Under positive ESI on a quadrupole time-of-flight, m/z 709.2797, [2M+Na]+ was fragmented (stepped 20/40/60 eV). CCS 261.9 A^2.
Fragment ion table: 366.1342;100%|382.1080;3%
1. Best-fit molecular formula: C17H18FN5O2
2. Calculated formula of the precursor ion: C34H36F2N10NaO4+
